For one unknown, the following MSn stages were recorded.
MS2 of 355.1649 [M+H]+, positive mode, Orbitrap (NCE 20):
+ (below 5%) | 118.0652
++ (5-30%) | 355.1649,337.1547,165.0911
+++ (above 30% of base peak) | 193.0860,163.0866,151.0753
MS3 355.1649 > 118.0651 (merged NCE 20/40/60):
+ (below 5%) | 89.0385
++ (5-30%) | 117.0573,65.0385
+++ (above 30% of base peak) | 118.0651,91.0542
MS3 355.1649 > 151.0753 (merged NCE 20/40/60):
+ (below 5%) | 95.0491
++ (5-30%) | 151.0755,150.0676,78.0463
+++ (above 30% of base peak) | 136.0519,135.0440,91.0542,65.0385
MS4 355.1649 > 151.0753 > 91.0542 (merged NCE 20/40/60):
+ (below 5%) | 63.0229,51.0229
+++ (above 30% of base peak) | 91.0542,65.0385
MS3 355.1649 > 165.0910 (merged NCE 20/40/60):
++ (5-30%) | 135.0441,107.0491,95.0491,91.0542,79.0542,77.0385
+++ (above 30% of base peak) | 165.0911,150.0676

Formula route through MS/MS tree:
C20H23N2O4+ -(C12H15NO4)-> C8H8N+
C20H23N2O4+ -(C11H12N2O2)-> C9H11O2+ -(C2H4O2)-> C7H7+
C20H23N2O4+ -(C10H10N2O2)-> C10H13O2+
- Deduce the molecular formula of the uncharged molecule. C20H22N2O4
- Identify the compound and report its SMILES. COc1cccc(CCC(=O)NC2Cc3ccccc3NC2=O)c1OC
